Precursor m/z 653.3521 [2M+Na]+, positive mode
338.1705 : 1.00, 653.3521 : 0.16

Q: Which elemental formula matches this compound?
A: C15H21N7O
Q: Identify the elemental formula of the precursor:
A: C30H42N14NaO2+
Q: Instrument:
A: Bruker timsTOF Pro 2
Q: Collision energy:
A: stepped 20/40/60 eV
Q: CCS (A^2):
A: 244.6
